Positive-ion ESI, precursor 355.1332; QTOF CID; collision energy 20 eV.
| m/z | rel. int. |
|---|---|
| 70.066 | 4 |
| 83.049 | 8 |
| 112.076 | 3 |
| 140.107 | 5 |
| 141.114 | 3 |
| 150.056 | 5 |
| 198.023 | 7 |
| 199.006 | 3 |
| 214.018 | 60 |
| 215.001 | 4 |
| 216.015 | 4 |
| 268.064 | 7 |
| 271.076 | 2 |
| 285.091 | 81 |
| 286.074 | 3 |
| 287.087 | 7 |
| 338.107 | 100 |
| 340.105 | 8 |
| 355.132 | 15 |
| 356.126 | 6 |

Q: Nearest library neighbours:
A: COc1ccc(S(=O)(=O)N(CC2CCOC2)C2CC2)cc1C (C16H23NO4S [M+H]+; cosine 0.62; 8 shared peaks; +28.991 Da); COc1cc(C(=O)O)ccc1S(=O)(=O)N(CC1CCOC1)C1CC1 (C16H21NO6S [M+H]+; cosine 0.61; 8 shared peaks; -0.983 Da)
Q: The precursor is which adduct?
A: [M+H]+
Q: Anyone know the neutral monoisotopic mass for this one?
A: 354.1249
Q: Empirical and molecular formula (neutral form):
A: C16H22N2O5S
Q: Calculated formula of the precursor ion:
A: C16H23N2O5S+
Q: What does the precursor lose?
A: H3N (ammonia) to 338.107
Q: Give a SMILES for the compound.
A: COc1ccc(S(=O)(=O)N(CC2CCOC2)C2CC2)cc1C(N)=O
